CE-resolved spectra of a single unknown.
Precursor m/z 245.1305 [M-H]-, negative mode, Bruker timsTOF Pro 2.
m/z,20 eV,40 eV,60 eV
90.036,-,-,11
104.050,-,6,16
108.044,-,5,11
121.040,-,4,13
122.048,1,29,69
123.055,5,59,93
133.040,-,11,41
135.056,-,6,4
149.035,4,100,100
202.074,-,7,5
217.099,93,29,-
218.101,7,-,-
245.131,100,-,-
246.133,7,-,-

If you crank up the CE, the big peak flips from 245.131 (C14H17N2O2-) to 149.035 (C7H5N2O2-).
- Anyone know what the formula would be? C14H18N2O2
- Structure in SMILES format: C=CCC1(C(=O)Nc2ccc(C)nc2O)CCC1
